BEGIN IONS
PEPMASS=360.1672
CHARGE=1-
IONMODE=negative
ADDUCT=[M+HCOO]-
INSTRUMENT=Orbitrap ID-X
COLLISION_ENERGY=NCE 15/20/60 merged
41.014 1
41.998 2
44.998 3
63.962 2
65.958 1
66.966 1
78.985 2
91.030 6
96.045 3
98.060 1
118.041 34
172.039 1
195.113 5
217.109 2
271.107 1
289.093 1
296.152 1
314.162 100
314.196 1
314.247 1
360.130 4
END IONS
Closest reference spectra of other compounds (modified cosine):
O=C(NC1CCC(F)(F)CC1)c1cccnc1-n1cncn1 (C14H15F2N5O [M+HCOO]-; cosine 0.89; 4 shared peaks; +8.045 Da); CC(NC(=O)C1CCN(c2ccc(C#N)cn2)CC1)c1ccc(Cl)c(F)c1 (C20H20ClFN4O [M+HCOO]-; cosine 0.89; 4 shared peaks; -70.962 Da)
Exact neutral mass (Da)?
315.1695
Determine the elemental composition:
C16H21N5O2
Which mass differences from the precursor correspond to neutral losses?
CH2O2 (formic acid from the adduct) to 314.162
Please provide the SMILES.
CC(C)C(NC(=O)C1CCCC(=O)N1)c1nnc2ccccn12
